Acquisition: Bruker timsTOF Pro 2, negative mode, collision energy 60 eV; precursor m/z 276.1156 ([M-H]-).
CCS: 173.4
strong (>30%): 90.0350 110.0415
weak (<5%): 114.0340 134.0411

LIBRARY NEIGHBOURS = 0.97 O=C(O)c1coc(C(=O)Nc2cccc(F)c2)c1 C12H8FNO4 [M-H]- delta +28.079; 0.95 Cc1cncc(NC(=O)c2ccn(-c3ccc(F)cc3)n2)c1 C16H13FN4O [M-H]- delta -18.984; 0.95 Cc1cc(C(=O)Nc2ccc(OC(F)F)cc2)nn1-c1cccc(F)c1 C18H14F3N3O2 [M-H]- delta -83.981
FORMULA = C14H16FN3O2
SMILES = c1(-n2ccc(CN(C)CCC(=O)O)n2)cccc(F)c1
